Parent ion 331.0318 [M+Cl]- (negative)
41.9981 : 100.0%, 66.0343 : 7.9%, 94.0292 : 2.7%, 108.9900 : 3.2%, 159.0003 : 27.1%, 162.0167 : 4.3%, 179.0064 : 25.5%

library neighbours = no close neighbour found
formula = C10H11F3N2O5
fragments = 179.0064 C8HF2N2O-, 41.9981 CNO-
class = Nucleosides, nucleotides, and analogues > Pyrimidine nucleosides > Pyrimidine 2-deoxyribonucleosides
groups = alcohol, pyrimidine, trifluoromethyl
smiles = O=c1[nH]c(=O)n(C2CC(O)C(CO)O2)cc1C(F)(F)F
name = Trifluridine
instrument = Orbitrap ID-X
collision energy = 60% (normalized)
